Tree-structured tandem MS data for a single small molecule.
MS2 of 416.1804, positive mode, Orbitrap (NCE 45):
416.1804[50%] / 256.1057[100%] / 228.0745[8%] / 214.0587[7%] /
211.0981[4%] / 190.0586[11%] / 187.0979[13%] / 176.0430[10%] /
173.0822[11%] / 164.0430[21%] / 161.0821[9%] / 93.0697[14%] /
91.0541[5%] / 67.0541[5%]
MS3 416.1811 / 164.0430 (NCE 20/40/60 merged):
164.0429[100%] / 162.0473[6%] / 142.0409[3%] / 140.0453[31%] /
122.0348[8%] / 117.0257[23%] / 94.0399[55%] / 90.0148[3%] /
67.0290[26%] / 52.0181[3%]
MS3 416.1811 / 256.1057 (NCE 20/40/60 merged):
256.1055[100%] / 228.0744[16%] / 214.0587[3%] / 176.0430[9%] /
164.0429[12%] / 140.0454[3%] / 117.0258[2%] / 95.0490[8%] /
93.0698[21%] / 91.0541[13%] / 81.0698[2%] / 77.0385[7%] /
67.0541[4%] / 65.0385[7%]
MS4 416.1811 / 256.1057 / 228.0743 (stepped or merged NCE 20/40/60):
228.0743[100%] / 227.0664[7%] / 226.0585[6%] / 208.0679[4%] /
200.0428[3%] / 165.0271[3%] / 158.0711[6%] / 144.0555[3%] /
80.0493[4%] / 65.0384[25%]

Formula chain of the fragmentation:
C20H21F3N7+, minus C15H16N4 gives C5H5F3N3+
C20H21F3N7+, minus C8H8N4 gives C12H13F3N3+, minus C2H4 gives C10H9F3N3+
{"adduct": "[M+H]+", "formula": "C20H20F3N7", "smiles": "Cc1nc(N2CC3CC(C)N(c4nccc(C(F)(F)F)n4)C3C2)c2ccncc2n1"}
